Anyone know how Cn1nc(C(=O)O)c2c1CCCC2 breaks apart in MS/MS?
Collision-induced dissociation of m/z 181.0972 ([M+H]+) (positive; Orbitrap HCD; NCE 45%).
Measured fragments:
big peaks (30-100%)	181.0971 [C9H13N2O2+], 163.0865 [C9H11N2O+]
mid-size peaks (5-30%)	135.0552 [C7H7N2O+], 94.0650, 68.0494, 67.0541, 42.0339
small peaks (0-5%)	135.0916 [C8H11N2+]
